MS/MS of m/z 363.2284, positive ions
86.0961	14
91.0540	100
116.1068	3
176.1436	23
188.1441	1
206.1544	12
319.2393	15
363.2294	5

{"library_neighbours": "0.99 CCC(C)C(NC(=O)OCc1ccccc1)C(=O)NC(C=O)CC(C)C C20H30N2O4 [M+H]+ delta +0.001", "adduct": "[M+H]+", "formula": "C20H30N2O4", "class": "Benzene and substituted derivatives", "smiles": "C(OC(=O)NC(CC(C)C)C(=O)NC(C=O)CCCC)c1ccccc1", "name": "calpeptin", "instrument": "Orbitrap ID-X", "collision_energy": "NCE 15"}
